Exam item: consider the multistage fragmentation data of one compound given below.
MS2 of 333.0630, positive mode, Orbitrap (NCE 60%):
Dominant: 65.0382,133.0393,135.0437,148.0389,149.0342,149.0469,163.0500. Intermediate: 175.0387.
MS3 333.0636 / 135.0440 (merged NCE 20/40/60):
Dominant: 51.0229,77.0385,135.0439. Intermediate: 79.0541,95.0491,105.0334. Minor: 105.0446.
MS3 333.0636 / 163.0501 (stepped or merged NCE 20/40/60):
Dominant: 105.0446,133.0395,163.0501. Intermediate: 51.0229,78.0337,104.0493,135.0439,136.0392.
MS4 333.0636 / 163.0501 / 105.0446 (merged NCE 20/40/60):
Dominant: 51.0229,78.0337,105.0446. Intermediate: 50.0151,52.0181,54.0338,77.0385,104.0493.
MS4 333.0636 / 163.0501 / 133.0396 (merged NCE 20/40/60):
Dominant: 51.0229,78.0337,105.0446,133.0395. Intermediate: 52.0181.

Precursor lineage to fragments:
C16H14ClN2O4+, minus C8H7ClN2O2 gives C8H7O2+
C16H14ClN2O4+, minus C8H7ClO2 gives C8H7N2O2+, minus C2H2O2 gives C6H5N2+
C16H14ClN2O4+, minus C8H7ClO2 gives C8H7N2O2+, minus CH2O gives C7H5N2O+
adduct: [M+H]+
formula: C16H13ClN2O4
smiles: O=C(COc1cccc(Cl)c1)NN=Cc1ccc2c(c1)OCO2
